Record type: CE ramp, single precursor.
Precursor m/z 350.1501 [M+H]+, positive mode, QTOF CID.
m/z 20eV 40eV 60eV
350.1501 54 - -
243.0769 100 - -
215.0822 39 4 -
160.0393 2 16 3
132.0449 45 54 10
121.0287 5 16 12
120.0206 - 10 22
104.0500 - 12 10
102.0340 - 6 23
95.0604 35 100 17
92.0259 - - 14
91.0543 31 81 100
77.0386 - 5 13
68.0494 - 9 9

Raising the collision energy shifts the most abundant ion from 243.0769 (C13H11N2O3+) to 91.0543 (C7H7+).
{"fragments": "243.0769 C13H11N2O3+, 215.0822 C12H11N2O2+, 160.0393 C9H6NO2+, 132.0449 C8H6NO+, 121.0287 C7H5O2+, 104.0500 C7H6N+, 102.0340 C7H4N+, 95.0604 C5H7N2+", "formula": "C20H19N3O3", "smiles": "O=C(NCc1ccccc1)c1ccccc1OCc1nc(C2CC2)no1"}
